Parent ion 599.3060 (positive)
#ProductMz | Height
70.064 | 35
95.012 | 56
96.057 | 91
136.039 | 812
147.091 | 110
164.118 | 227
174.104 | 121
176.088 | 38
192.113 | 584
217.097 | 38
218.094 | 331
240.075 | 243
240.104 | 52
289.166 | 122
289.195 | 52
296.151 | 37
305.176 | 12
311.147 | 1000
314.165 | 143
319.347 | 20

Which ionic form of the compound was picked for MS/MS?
[2M+Na]+
Neutral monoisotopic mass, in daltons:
288.1586
Molecular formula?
C15H20N4O2
Candidate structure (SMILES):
C=CC(C)NC(=O)NC1CCCN(c2cccnc2)C1=O
What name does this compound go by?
3-(but-3-en-2-yl)-1-[2-oxo-1-(pyridin-3-yl)piperidin-3-yl]urea
Which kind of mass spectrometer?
Bruker timsTOF Pro 2
Energy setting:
60 eV
CCS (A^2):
233.8
